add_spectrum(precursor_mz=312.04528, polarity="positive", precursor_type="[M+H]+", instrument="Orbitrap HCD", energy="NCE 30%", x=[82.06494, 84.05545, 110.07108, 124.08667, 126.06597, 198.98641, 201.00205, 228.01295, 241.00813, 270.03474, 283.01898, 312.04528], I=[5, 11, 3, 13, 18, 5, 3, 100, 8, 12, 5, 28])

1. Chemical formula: C11H14BrN5O
2. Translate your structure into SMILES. Cc1nc(CN2CC(Cn3cc(Br)cn3)C2)no1
